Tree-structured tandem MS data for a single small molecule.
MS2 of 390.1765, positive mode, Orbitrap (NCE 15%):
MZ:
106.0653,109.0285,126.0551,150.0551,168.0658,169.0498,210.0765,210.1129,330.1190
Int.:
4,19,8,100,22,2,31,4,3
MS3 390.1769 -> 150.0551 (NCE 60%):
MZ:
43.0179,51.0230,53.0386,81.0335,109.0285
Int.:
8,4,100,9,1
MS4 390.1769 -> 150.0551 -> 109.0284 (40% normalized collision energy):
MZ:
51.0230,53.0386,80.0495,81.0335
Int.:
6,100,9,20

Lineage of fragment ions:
C17H28NO9+ -(C9H20O7)-> C8H8NO2+ -(C2H3N)-> C6H5O2+
Q: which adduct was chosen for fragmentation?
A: [M+H]+
Q: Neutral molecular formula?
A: C17H27NO9
Q: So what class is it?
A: Organooxygen compounds / Carbohydrates and carbohydrate conjugates
Q: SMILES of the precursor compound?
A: CC(=O)NC1C(OC(C)C)OC(COC(C)=O)C(OC(C)=O)C1OC(C)=O
